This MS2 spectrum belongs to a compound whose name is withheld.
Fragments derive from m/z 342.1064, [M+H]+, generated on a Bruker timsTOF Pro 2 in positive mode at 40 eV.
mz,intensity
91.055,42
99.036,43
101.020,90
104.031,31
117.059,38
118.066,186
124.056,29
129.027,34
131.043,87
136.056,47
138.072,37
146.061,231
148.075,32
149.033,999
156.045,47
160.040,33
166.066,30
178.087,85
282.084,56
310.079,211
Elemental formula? C15H14F3N3O3. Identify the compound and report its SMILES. COC(=O)c1ccc(C)c(NC(=O)Cn2ccc(C(F)(F)F)n2)c1. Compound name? methyl 4-methyl-3-{2-[3-(trifluoromethyl)-1H-pyrazol-1-yl]acetamido}benzoate.
